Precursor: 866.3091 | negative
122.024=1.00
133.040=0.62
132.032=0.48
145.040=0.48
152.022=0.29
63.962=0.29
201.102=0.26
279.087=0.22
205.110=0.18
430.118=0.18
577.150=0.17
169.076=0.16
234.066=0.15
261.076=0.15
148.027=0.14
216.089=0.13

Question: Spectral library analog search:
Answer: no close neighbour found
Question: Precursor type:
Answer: [M-H]-
Question: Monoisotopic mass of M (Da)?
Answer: 867.3181
Question: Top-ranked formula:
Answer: C45H50ClN7O7S
Question: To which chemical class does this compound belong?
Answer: Piperazines
Question: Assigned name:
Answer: Venetoclax
Question: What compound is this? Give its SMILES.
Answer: CC1(C)CCC(CN2CCN(c3ccc(C(=O)NS(=O)(=O)c4ccc(NCC5CCOCC5)c([N+](=O)[O-])c4)c(Oc4cnc5[nH]ccc5c4)c3)CC2)=C(c2ccc(Cl)cc2)C1
Question: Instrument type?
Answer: Orbitrap ID-X
Question: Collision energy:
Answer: 60% (normalized)
